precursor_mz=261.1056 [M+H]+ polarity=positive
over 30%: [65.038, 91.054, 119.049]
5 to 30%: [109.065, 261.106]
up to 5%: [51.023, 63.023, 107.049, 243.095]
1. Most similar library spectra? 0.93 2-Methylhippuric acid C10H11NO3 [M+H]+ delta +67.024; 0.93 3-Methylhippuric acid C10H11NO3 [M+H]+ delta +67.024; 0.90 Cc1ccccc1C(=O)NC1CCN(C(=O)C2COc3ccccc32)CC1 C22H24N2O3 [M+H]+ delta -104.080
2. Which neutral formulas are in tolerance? C14H16N2OS (0.0 ppm), C6H18ClFN6S (-1.1 ppm), C11H14F2N2O3 (+4.1 ppm); 11 CHNOPSFCl formulas within 5 ppm
3. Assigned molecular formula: C14H16N2OS
4. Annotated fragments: 243.095 C14H15N2S+; 119.049 C8H7O+; 91.054 C7H7+
5. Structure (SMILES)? Cc1ccccc1C(=O)Nc1ncc(C(C)C)s1
6. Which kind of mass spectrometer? Orbitrap ID-X, MSn scans merged into one pseudo-MS2
7. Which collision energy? NCE 20/30/40/60 merged
